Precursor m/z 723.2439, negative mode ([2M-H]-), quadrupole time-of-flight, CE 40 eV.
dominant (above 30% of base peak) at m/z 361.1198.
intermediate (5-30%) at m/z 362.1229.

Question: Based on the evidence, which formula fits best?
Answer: C21H18N2O4
